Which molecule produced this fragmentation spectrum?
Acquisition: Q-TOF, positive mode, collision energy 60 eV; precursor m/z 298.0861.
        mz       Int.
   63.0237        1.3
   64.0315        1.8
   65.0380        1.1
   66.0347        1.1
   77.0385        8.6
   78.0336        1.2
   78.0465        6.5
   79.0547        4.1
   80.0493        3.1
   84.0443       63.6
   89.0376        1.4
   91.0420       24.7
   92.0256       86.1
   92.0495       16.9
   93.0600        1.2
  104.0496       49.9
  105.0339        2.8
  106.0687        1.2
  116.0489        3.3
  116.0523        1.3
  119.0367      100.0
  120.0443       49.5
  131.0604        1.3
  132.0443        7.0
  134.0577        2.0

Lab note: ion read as [M+H]+, so M = 298.0861 - 1.0073 = 297.0788 Da.
Taking C12H15N3O4S from the 46 candidates at 10 ppm (+1.7 ppm error, RDBE 7).
Assigned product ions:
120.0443 C7H6NO+, loss of C5H10N2O3S
119.0367 C7H5NO+, loss of C5H11N2O3S
104.0496 C7H6N+, loss of C5H10N2O4S
92.0495 C6H6N+, loss of C6H10N2O4S
91.0420 C6H5N+, loss of C6H11N2O4S
84.0443 C4H6NO+, loss of C8H10N2O3S
77.0385 C6H5+, loss of C6H11N3O4S; phenyl
Fragmentation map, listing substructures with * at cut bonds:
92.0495 *Nc1ccccc1*
91.0420 *Nc1ccccc1*
84.0443 *C1CNC(=O)C1
77.0385 *c1ccccc1*
This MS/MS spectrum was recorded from CS(=O)(=O)Nc1ccccc1C(=O)NC1CNC(=O)C1, which has the formula C12H15N3O4S.
